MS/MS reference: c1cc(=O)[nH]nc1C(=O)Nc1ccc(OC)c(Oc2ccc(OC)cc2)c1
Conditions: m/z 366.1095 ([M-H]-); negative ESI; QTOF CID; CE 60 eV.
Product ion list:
# major, above 30% of base peak
122.025
# moderate, 5-30%
94.030,95.026,108.022,196.041,199.028,214.050,229.075
# minor, below 5%
92.997,123.009,145.029,160.040,170.061,188.035,213.043,216.031
